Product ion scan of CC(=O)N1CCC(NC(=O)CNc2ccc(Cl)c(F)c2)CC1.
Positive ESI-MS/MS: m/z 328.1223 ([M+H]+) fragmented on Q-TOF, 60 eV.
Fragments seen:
strong (>30%): 158.018 [C7H6ClFN+]
medium (5-30%): 84.081 [C5H10N+] 95.029 [C6H4F+] 122.041 [C7H5FN+] 123.048 [C7H6FN+] 128.990 [C6H3ClF+] 129.998 [C6H4ClF+]
weak (<5%): 108.984 [C6H2Cl+] 110.999 [C6H4Cl+] 156.997
CCS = 172.7
